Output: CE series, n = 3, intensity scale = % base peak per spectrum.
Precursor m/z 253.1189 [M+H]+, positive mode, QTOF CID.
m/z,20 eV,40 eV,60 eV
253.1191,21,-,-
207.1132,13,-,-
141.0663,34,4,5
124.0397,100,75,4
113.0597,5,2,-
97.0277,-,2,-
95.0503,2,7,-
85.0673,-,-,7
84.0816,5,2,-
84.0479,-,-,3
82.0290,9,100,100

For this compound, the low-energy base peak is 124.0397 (C6H6NO2+) and the high-energy base peak is 82.0290 (C4H4NO+).
MS2 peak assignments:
207.1132 C11H15N2O2+, 141.0663 C6H9N2O2+, 124.0397 C6H6NO2+, 82.0290 C4H4NO+
What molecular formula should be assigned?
C12H16N2O4
SMILES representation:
n1oc(C)c(C(=O)NC(CC(=C)C)C(=O)O)c1C
